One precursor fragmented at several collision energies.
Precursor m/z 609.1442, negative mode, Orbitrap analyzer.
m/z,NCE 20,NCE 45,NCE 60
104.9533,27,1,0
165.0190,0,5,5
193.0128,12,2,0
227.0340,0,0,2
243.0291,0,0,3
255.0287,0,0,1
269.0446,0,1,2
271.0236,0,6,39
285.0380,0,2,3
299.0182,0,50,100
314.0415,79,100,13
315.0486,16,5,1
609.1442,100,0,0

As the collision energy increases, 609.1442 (C27H29O16-) gives way to 299.0182 (C15H7O7-) as the dominant ion.
Which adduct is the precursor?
[M-H]-
Label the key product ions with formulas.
315.0486 C16H11O7-, 314.0415 C16H10O7-, 299.0182 C15H7O7-, 271.0236 C14H7O6-
What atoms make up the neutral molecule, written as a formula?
C27H30O16
Identify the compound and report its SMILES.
COc1cc(O)c2c(=O)c(OC3OC(CO)C(O)C(O)C3OC3OCC(O)C(O)C3O)c(-c3ccc(O)c(O)c3)oc2c1
